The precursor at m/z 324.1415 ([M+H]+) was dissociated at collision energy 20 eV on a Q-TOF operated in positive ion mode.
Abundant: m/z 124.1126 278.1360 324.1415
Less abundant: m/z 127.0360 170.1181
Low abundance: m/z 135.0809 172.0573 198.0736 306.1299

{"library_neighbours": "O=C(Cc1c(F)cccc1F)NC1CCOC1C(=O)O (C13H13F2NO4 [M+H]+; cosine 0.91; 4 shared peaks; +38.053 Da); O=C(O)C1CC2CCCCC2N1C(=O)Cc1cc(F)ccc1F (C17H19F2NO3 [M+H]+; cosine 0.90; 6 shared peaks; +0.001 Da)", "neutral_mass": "323.1333", "candidate_formulas": "C17H19F2NO3 (+2.9 ppm), C11H22ClN5O4 (-5.6 ppm), C12H22FN3O4S (+8.4 ppm), C15H19ClFN5 (+9.0 ppm); 37 CHNOPSFCl formulas within 10 ppm", "formula": "C17H19F2NO3", "fragments": "278.1360 C16H18F2NO+; 172.0573 C8H8F2NO+; 170.1181 C9H16NO2+; 127.0360 C7H5F2+; 124.1126 C8H14N+", "smiles": "O=C(O)C1CC2CCCCC2N1C(=O)Cc1cccc(F)c1F"}
